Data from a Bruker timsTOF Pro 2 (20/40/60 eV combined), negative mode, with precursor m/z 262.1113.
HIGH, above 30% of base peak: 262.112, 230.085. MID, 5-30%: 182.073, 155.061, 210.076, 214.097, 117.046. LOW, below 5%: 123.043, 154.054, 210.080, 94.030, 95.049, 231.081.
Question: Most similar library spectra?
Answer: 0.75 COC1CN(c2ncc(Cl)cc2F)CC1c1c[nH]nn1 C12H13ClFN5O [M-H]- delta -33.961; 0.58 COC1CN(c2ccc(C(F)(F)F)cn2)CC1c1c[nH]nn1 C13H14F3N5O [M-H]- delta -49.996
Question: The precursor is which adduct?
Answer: [M-H]-
Question: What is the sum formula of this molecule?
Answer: C12H14FN5O
Question: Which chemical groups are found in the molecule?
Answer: methoxy; pyridine; pyrrolidine; aryl fluoride
Question: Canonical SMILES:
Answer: c1(F)cccnc1N1CC(OC)C(c2c[nH]nn2)C1
Question: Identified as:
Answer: 3-fluoro-2-[(3S,4S)-3-methoxy-4-(1H-1,2,3-triazol-4-yl)pyrrolidin-1-yl]pyridine
